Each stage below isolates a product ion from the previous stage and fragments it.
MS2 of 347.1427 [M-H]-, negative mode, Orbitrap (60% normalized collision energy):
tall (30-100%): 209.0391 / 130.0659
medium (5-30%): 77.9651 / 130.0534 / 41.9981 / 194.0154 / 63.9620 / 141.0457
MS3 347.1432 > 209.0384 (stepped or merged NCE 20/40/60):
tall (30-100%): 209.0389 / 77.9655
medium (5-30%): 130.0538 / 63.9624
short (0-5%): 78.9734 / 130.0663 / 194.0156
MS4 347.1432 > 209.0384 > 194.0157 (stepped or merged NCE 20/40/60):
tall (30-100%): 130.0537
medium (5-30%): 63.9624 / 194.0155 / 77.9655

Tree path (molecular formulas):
C18H23N2O3S- -(C9H14O)-> C9H9N2O2S- -(CH3)-> C8H6N2O2S-
formula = C18H24N2O3S
smiles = Cn1cc(S(=O)(=O)NC(=O)CCCC2CCCC2)c2ccccc21
